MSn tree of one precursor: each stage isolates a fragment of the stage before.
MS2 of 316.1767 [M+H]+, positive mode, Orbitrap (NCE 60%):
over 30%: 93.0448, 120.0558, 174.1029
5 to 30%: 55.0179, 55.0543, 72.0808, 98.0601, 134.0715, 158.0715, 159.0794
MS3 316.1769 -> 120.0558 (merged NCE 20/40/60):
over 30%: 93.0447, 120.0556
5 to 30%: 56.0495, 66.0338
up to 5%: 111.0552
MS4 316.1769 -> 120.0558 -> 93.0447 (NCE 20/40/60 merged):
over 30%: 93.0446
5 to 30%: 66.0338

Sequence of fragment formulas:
C16H22N5O2+ -(C10H16N2O2)-> C6H6N3+ -(CHN)-> C5H5N2+
formula: C16H21N5O2
smiles: O=C(NC(c1nnc2ccccn12)C(C)C)C1CCCC(=O)N1
